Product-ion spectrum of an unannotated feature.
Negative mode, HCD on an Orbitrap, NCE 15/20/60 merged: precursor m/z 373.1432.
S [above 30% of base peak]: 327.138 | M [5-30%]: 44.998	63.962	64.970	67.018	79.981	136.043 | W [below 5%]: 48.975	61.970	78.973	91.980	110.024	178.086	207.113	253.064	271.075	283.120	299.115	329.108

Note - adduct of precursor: [M+HCOO]-. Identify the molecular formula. C15H24N2O4S. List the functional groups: amide, sulfonamide, piperidine, furan. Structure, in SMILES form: CCCCS(=O)(=O)NCC1CCN(C(=O)c2ccoc2)CC1.
